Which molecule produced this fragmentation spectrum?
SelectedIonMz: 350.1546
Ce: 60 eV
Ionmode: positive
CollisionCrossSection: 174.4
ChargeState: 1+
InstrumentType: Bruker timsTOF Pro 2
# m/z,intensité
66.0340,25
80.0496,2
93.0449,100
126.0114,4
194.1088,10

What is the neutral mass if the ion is [M+H]+? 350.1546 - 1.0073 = 349.1473 Da.
Accurate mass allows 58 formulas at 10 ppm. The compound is C17H21ClFN5 (+1.1 ppm, 9 rings plus double bonds).
Breaking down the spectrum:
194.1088 C10H13FN3+, loss of C7H9ClN2
126.0114 C6H5ClN+, loss of C11H17FN4
93.0449 C5H5N2+, loss of C12H17ClFN3
66.0340 C4H4N+, loss of C13H18ClFN4
Cleaved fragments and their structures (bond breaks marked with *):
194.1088 *CC1CC(F)CN1Cc1cncnc1
126.0114 *Cc1ccc(Cl)cn1
93.0449 *Cc1cncnc1
Correct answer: CN(Cc1ccc(Cl)cn1)CC1CC(F)CN1Cc1cncnc1 with formula C17H21ClFN5
